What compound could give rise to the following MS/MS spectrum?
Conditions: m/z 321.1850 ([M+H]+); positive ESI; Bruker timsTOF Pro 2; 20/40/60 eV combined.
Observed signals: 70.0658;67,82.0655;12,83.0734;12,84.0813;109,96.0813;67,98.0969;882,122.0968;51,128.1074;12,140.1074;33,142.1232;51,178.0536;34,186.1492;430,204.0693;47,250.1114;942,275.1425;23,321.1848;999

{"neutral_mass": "320.1770", "fragments": "250.1114 C10H20NO4S+; 186.1492 C10H20NO2+; 98.0969 C6H12N+", "neutral_losses": "C4H9N (pyrrolidine) to 250.1114", "formula": "C14H28N2O4S", "rdbe": "2", "groups": "alcohol, tertiary amine, sulfonamide, piperidine, pyrrolidine", "smiles": "CCOCC(O)CN1CCC(S(=O)(=O)N2CCCC2)CC1", "name": "1-ethoxy-3-[4-(pyrrolidine-1-sulfonyl)piperidin-1-yl]propan-2-ol"}
